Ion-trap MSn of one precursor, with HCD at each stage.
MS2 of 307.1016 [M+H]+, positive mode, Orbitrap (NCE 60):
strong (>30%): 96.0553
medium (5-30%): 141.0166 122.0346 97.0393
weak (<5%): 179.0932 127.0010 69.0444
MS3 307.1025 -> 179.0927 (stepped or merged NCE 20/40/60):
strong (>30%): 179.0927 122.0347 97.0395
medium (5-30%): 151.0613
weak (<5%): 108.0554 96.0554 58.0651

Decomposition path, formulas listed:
C14H16FN4OS+ -(C6H5FS)-> C8H11N4O+
FORMULA: C14H15FN4OS
SMILES: O=C(NCCCSc1ccc(F)cc1)Nc1ncccn1
